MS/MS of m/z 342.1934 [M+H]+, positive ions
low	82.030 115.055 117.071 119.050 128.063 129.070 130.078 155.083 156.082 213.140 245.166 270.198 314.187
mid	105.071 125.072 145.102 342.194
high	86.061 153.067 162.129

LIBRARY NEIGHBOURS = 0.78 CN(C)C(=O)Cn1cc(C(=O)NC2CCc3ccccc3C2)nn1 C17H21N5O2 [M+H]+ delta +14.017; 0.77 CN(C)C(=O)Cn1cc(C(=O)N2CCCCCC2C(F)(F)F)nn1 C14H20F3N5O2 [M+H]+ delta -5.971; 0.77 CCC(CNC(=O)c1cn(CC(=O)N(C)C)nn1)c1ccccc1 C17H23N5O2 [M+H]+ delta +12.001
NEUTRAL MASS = 341.1852
FORMULA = C18H23N5O2
RDBE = 10
GROUPS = amide; benzene ring; pyrrolidine
SMILES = Cc1ccccc1C1CCN(C(=O)c2cn(CC(=O)N(C)C)nn2)C1
INSTRUMENT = Bruker timsTOF Pro 2
COLLISION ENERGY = 20/40/60 eV combined
CCS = 188.1
